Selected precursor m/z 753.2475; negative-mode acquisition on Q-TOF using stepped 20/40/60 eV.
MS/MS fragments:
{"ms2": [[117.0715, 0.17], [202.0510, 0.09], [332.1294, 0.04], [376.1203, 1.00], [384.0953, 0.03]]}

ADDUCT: [2M-H]-
NEUTRAL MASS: 377.1263
FORMULA: C22H19NO5
FRAGMENTS: 376.1203 C22H18NO5-, 202.0510 C11H8NO3-, 117.0715 C9H9-
RDBE: 14
GROUPS: carboxylic acid; amide; benzene ring; pyrrolidine; furan
SMILES: O=C(c1ccc(Oc2ccccc2)o1)N1CC(C(=O)O)C(c2ccccc2)C1
